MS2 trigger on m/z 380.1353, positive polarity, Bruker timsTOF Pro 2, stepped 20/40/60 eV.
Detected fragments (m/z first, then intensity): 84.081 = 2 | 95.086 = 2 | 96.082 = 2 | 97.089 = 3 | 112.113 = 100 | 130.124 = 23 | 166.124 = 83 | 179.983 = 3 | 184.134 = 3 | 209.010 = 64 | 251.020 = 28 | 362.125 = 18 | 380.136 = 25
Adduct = [M+H]+
Formula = C16H21ClF3N3O2
Neutral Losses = H2O (water) to 362.125
Rdbe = 6
Smiles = CC(C)(O)C1CCCN1C(=O)CCNc1ncc(C(F)(F)F)cc1Cl
